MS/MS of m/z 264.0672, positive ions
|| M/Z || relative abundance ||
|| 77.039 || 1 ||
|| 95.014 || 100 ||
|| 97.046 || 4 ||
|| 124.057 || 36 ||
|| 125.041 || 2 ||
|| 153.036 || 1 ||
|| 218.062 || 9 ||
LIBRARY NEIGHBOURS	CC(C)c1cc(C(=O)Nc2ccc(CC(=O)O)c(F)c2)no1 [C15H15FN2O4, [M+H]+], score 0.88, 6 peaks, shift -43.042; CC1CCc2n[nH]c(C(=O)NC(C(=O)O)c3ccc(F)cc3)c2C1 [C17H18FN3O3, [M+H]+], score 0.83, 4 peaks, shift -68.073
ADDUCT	[M+H]+
FORMULA	C13H10FNO4
SMILES	O=C(NC(C(=O)O)c1ccccc1F)c1ccoc1
INSTRUMENT	Bruker timsTOF Pro 2
COLLISION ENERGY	20/40/60 eV combined
CCS	152.1
